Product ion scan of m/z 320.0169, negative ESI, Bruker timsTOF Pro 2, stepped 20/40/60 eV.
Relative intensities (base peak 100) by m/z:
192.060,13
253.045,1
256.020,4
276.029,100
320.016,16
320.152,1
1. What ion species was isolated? [M-H]-
2. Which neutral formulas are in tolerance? C11H11ClF2N3O2P (-1.2 ppm), C12H13ClFNO4S (+1.2 ppm), C12H11Cl2F2N3O (-1.7 ppm), C9H10F2N5O2PS (-6.0 ppm), C10H12ClF4NO2S (+8.8 ppm); 85 CHNOPSFCl formulas within 10 ppm
3. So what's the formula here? C12H13ClFNO4S
4. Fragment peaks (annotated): 276.029 C11H12ClFNO2S-; 256.020 C11H11ClNO2S-
5. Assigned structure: CC1CN(S(=O)(=O)c2c(F)cccc2Cl)CC1C(=O)O
